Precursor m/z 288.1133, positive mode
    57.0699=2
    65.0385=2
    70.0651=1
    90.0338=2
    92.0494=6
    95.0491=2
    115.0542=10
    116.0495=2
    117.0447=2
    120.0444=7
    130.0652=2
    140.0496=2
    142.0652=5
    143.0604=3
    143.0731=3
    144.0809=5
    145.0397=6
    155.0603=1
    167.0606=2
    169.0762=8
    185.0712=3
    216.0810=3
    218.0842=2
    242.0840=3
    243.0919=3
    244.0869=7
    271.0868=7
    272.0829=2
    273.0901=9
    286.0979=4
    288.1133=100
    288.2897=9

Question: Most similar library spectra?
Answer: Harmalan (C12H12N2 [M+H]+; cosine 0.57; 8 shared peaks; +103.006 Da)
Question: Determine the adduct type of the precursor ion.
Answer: [M+H]+
Question: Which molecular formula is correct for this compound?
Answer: C18H13N3O
Question: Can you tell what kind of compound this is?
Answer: Pyridoindoles
Question: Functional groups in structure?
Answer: benzene ring, indole, pyrimidine
Question: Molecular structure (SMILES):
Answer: O=c1c2ccccc2nc2n1CCc1c-2[nH]c2ccccc12
Question: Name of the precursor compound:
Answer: Rutaecarpine
Question: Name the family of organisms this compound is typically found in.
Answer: Rutaceae
Question: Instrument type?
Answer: Orbitrap ID-X
Question: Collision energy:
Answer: NCE 20/60/75 merged
